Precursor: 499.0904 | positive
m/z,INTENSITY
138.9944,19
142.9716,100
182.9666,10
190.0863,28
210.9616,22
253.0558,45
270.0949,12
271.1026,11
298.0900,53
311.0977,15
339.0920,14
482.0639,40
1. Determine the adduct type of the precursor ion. [M+H]+
2. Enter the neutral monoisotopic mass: 498.0839
3. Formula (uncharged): C25H23ClN2O3S2
4. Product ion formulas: 482.0639 C25H21ClNO3S2+, 298.0900 C17H16NO2S+, 270.0949 C16H16NOS+, 210.9616 C9H4ClO2S+, 142.9716 C6H4ClS+
5. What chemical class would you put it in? Oxazinanes / Morpholines
6. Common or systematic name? GNE-140
7. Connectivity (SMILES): O=C1NC(c2ccc(N3CCOCC3)cc2)(c2ccsc2)CC(O)=C1Sc1ccccc1Cl
8. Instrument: Orbitrap ID-X
9. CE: stepped or merged NCE 20/30/60
